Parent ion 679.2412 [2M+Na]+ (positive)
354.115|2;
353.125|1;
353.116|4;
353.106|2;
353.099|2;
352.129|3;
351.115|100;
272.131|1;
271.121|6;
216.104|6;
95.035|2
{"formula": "C15H21FN2O3S", "precursor_ion": "C30H42F2N4NaO6S2+", "instrument": "Bruker timsTOF Pro 2", "collision_energy": "60 eV", "ccs": "262.7"}
